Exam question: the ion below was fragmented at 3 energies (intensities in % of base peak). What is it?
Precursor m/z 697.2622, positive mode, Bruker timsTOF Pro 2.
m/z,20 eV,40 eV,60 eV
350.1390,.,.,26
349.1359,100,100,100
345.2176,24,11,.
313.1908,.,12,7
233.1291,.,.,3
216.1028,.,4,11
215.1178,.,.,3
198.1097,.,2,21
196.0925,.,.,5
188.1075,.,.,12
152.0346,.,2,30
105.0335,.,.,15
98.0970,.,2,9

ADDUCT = [2M+H]+
FRAGMENTS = 349.1359 C18H19F2N2O3+, 188.1075 C12H14NO+, 152.0346 C7H6NO3+
FORMULA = C18H18F2N2O3
SMILES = C1CC(c2c(F)cccc2F)CCN1C(=O)c1c[nH]c(=O)cc1OC
